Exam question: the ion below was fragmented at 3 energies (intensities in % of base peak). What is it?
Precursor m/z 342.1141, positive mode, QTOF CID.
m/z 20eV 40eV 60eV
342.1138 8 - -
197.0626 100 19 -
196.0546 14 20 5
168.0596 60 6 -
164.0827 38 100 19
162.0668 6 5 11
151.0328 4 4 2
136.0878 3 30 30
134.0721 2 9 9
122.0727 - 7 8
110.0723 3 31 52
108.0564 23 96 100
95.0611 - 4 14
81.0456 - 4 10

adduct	[M+H]+
fragments	196.0546 C8H10N3OS+; 168.0596 C7H10N3S+; 164.0827 C8H10N3O+; 162.0668 C8H8N3O+; 136.0878 C7H10N3+; 110.0723 C5H8N3+; 108.0564 C5H6N3+; 95.0611 C5H7N2+
formula	C15H15N7OS
name	1-(1-methyl-1H-pyrazol-4-yl)-3-[(1-phenyl-1H-1,2,3,4-tetrazol-5-yl)sulfanyl]pyrrolidin-2-one
smiles	c1ccccc1-n1nnnc1SC1CCN(c2cnn(C)c2)C1=O
